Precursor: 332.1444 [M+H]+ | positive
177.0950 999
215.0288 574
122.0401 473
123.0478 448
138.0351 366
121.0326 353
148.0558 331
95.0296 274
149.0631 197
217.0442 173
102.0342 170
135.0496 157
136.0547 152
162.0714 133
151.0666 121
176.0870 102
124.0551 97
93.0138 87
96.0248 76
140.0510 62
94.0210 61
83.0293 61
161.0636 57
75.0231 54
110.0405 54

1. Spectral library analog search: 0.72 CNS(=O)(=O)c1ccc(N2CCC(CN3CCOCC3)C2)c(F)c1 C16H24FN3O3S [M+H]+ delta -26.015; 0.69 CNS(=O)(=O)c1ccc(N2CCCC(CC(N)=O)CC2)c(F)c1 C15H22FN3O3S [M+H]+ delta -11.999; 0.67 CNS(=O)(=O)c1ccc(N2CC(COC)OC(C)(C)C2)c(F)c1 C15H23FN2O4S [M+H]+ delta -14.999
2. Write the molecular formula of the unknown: C14H22FN3O3S
3. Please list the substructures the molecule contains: alcohol; secondary amine; aniline nitrogen; sulfonamide; benzene ring; piperidine; aryl fluoride
4. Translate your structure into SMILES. CNS(=O)(=O)c1ccc(N2CCC(NCCO)CC2)c(F)c1
5. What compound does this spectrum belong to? 3-fluoro-4-{4-[(2-hydroxyethyl)amino]piperidin-1-yl}-N-methylbenzene-1-sulfonamide
6. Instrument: Bruker timsTOF Pro 2
7. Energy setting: 60 eV
8. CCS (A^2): 182.0
